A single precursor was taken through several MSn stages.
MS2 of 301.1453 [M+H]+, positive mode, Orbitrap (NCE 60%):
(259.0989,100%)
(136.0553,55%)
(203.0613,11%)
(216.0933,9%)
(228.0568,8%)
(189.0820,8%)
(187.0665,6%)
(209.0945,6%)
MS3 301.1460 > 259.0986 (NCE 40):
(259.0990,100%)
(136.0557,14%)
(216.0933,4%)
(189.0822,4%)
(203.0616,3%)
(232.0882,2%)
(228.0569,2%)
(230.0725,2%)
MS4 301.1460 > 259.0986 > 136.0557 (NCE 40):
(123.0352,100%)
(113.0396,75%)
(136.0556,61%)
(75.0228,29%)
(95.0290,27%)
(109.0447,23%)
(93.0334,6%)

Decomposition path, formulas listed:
C16H18FN4O+ -(C3H6)-> C13H12FN4O+
State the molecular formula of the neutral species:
C16H17FN4O
Connectivity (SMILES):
Cc1nnc(OC(C)C)c2nn(-c3ccccc3F)c(C)c12
